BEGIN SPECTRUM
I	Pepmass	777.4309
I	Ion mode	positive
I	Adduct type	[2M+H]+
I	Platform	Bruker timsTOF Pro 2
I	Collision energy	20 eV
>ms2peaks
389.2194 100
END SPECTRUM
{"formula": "C20H28N4O4", "rdbe": "9", "smiles": "COC1(c2nc(C3CCOCC3)no2)CCN(C(=O)c2ccc(C)n2C)CC1"}
